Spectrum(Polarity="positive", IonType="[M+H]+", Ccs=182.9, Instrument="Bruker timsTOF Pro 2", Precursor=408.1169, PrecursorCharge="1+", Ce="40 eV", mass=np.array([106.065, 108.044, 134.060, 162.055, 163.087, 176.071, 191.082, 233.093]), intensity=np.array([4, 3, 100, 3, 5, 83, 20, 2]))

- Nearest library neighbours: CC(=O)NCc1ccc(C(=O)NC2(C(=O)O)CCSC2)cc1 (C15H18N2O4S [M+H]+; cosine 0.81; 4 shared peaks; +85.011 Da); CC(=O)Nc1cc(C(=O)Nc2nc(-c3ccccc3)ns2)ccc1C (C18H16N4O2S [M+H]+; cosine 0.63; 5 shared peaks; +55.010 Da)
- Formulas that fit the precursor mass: C19H16F3N3O4 (+0.8 ppm), C13H20F2N7O2PS (-2.1 ppm), C21H17N3O6 (-5.2 ppm), C12H25ClF2N5O2PS (-6.6 ppm), C18H24ClF2NO3S (-9.2 ppm); 176 CHNOPSFCl formulas within 10 ppm
- Formula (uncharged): C19H16F3N3O4
- Determine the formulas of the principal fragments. 163.087 C9H11N2O+; 134.060 C8H8NO+; 106.065 C7H8N+
- Elucidated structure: CC(=O)N1CC(C(=O)NCC(=O)Nc2ccc(F)c(F)c2F)Oc2ccccc21
- Name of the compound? 2-[(4-acetyl-3,4-dihydro-2H-1,4-benzoxazin-2-yl)formamido]-N-(2,3,4-trifluorophenyl)acetamide
